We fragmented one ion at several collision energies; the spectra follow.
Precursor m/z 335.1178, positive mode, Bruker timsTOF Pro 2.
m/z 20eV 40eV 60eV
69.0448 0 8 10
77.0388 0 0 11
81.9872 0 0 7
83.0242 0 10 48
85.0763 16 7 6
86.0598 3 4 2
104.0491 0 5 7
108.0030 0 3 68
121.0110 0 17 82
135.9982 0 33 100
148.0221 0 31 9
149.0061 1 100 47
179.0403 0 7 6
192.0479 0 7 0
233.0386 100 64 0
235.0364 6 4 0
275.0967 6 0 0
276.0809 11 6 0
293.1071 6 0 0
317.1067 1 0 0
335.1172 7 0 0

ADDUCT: [M+H]+
FORMULA: C15H18N4O3S
SMILES: CC(=O)NCCNC(=O)c1ccc(SCc2nc(C)no2)cc1
